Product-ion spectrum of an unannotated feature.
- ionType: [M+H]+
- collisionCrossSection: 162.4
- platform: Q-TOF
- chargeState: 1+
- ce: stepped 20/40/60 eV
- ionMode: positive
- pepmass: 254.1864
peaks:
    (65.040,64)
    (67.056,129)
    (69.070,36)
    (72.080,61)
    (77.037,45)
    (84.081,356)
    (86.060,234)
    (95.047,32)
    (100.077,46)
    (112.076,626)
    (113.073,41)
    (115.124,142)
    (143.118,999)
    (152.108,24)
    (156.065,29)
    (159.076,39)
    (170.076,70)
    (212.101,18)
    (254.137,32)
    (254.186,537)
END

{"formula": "C13H23N3O2", "smiles": "CN1CCN(C(=O)C2CCC(N)C2)C(C)(C)C1=O"}
